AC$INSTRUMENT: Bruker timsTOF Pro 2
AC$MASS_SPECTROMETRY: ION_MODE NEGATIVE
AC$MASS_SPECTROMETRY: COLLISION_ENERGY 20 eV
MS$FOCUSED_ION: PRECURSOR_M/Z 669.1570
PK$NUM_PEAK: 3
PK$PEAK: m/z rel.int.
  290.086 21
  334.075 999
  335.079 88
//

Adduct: [2M-H]-
Formula: C16H17NO5S
Fragments: 334.075 C16H16NO5S-
Smiles: c12cc(OC)ccc1cc(C(=O)N1CCOCC1CC(=O)O)s2
